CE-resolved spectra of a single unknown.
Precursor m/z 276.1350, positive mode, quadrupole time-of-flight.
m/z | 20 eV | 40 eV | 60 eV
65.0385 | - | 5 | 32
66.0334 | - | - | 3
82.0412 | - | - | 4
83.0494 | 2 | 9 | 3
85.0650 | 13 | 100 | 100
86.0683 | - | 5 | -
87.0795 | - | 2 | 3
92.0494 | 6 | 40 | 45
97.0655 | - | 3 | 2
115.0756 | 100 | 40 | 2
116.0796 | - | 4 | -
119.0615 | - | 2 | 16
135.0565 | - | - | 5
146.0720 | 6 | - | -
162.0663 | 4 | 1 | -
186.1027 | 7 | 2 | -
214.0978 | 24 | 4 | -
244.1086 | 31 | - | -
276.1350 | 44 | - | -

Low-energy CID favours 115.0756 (C6H11O2+), whereas high-energy CID favours 85.0650 (C5H9O+).
How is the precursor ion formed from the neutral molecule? [M+H]+. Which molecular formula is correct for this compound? C14H17N3O3. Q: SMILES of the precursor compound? c1ccc(-c2noc(C3(OC)CCOCC3)n2)nc1C.
